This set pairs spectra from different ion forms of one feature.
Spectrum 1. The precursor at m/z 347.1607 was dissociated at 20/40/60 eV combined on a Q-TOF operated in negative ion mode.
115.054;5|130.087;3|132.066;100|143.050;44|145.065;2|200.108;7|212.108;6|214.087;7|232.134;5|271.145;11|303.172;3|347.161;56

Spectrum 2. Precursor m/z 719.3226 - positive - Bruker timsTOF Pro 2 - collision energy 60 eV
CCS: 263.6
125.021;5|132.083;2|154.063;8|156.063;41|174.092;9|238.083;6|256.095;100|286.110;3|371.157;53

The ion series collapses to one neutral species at 348.1680 from 347.1607 as [M-H]-, 348.1667 from 719.3226 as [2M+Na]+.
1. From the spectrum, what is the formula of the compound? C18H24N2O5
2. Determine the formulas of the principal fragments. from the [2M+Na]+ precursor, 371.157 C18H24N2NaO5+, 256.095 C13H15NNaO3+, 174.092 C11H12NO+, 156.063 C5H11NNaO3+, 154.063 C9H9NNa+
3. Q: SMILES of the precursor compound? COCCN(CC(=O)O)C(=O)CC1c2ccccc2CCN1C(C)=O
